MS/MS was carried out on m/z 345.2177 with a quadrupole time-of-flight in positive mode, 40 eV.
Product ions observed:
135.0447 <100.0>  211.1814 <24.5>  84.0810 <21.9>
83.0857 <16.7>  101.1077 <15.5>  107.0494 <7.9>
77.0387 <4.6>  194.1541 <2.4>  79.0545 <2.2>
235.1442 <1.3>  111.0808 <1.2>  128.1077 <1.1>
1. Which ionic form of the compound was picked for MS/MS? [M+H]+
2. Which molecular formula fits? C20H28N2O3
3. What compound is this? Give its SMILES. Cc1ccc(O)c(C(=O)N2CCC(NC(=O)C3CCCCC3)CC2)c1
